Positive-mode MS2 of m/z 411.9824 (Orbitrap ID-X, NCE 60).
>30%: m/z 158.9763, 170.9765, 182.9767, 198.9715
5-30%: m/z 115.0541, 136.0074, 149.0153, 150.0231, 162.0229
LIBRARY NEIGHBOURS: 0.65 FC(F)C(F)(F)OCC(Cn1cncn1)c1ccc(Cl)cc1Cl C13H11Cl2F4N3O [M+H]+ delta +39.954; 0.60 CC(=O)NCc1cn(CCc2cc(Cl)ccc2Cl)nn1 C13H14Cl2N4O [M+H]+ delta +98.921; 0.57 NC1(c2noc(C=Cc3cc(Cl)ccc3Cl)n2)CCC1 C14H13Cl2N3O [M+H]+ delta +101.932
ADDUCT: [M+H]+
NEUTRAL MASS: 410.9751
FORMULA: C19H13Cl4NO
FRAGMENTS: 198.9715 C9H5Cl2O+, 182.9767 C9H5Cl2+, 170.9765 C8H5Cl2+
SMILES: O=C1C(=Cc2ccc(Cl)c(Cl)c2)CNCC1=Cc1ccc(Cl)c(Cl)c1
